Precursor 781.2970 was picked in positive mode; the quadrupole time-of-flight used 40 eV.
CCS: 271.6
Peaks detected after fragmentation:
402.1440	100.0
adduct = [2M+Na]+
neutral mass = 379.1532
formula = C21H21N3O4
